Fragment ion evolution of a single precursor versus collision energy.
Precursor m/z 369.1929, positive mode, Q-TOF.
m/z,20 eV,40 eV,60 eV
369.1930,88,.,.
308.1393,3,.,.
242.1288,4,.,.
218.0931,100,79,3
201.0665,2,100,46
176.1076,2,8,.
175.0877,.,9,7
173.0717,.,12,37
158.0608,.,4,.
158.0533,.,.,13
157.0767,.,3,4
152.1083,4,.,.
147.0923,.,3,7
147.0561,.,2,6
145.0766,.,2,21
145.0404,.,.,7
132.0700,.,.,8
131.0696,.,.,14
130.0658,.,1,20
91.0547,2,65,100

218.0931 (C11H12N3O2+) is most intense at low collision energy but is overtaken by 91.0547 (C7H7+) at high collision energy.
ADDUCT	[M+H]+
FRAGMENTS	218.0931 C11H12N3O2+; 201.0665 C11H9N2O2+; 173.0717 C10H9N2O+; 145.0766 C9H9N2+; 130.0658 C9H8N+; 91.0547 C7H7+
FORMULA	C20H24N4O3
SMILES	NC(=O)Nc1cccc(NC(=O)CC2CN(Cc3ccccc3)CCO2)c1
